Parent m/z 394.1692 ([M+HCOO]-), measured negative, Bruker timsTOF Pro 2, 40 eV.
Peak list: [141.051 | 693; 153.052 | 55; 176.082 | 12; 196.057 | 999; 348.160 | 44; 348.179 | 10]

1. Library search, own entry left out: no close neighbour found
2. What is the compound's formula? C17H21F2N5O
3. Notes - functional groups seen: urea; benzene ring; pyrrolidine; aryl fluoride
4. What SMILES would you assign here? C(NC(=O)N1CCCC1c1nncn1C)C(C)c1ccc(F)c(F)c1
